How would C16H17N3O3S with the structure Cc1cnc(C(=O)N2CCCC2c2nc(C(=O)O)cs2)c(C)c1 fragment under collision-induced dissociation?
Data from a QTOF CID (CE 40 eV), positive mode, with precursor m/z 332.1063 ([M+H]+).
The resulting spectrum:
strong (>30%): 106.0654 [C7H8N+]
medium (5-30%): 79.0536 134.0605 [C8H8NO+] 164.0176 [C8H6NOS+] 203.1172 [C12H15N2O+]
weak (<5%): 77.0384 [C6H5+]
Collision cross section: 169.9
